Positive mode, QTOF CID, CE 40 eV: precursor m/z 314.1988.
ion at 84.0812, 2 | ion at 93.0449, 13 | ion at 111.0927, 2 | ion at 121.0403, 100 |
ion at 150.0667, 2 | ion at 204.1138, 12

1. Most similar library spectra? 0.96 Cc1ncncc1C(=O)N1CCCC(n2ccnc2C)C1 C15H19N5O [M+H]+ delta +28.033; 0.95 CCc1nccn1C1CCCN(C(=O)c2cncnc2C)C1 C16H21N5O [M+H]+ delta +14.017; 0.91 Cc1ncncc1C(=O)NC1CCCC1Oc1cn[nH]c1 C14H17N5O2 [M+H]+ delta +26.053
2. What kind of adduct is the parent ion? [M+H]+
3. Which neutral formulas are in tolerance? C17H23N5O (+4.0 ppm), C13H28FNO6 (+4.7 ppm), C13H29ClFN3O2 (-5.5 ppm), C17H31NS2 (+5.5 ppm), C14H29F2NO2S (+9.0 ppm); 15 CHNOPSFCl formulas within 10 ppm
4. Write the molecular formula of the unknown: C17H23N5O
5. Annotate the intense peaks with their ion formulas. 204.1138 C11H14N3O+; 121.0403 C6H5N2O+; 93.0449 C5H5N2+
6. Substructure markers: 84.0812 = tetrahydropyridinium (piperidine type)
7. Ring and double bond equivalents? 9
8. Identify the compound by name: 4-methyl-5-{3-[2-(propan-2-yl)-1H-imidazol-1-yl]piperidine-1-carbonyl}pyrimidine
9. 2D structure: Cc1ncncc1C(=O)N1CCCC(n2ccnc2C(C)C)C1
